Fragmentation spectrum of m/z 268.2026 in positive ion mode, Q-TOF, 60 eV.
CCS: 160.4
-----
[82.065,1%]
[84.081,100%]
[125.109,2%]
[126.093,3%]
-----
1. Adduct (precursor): [M+H]+
2. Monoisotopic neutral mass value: 267.1947
3. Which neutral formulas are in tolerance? C7H25N9S (-0.1 ppm), C11H26FN3O3 (-1.9 ppm), C14H25N3O2 (+2.4 ppm), C9H26ClN7 (+5.6 ppm), C7H22FN9O (+8.2 ppm)
4. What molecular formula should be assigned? C14H25N3O2
5. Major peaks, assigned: 126.093 C7H12NO+; 84.081 C5H10N+
6. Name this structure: N-(1-acetylpiperidin-3-yl)-1-ethyl-N-methylazetidine-2-carboxamide
7. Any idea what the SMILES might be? CCN1CCC1C(=O)N(C)C1CCCN(C(C)=O)C1
